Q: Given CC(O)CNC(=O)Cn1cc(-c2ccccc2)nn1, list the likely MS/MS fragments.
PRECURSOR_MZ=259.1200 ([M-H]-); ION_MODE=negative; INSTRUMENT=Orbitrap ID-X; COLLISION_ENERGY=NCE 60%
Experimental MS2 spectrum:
41.998 | 0.55 = CNO-
101.039 | 0.33
116.050 | 1.00
117.045 | 0.07
130.066 | 0.04
144.056 | 0.07 = C8H6N3-
157.077 | 0.09
171.056 | 0.05 = C10H7N2O-
